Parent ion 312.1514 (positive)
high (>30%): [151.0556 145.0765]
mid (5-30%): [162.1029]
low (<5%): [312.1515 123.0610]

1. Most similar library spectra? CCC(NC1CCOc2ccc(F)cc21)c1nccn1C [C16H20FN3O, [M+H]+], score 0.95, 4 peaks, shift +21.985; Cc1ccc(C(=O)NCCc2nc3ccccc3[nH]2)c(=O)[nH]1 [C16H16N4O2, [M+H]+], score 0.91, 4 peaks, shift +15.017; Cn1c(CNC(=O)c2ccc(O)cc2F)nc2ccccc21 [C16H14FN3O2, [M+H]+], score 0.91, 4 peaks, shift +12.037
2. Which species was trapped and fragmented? [M+H]+
3. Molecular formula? C18H18FN3O
4. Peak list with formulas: 162.1029 C9H12N3+, 151.0556 C9H8FO+, 145.0765 C9H9N2+
5. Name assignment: 6-fluoro-N-(1-{imidazo[1,2-a]pyridin-2-yl}ethyl)-3,4-dihydro-2H-1-benzopyran-4-amine
6. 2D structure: CC(NC1CCOc2ccc(F)cc21)c1cn2ccccc2n1
7. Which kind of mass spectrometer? Bruker timsTOF Pro 2
8. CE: 20 eV
9. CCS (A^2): 165.5
